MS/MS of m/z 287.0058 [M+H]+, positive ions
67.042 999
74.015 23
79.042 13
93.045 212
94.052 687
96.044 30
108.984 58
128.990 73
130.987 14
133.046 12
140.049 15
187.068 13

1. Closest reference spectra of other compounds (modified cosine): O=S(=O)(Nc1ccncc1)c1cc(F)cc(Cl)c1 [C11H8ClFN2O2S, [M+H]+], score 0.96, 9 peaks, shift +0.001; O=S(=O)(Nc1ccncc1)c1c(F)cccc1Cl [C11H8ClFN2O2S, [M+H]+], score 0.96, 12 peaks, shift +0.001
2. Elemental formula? C11H8ClFN2O2S
3. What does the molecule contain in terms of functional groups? sulfonamide; benzene ring; pyridine; aryl fluoride; aryl chloride
4. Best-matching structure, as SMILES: c1cnccc1NS(=O)(=O)c1cccc(Cl)c1F
5. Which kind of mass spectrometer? Bruker timsTOF Pro 2
6. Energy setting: 60 eV
7. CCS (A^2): 160.1
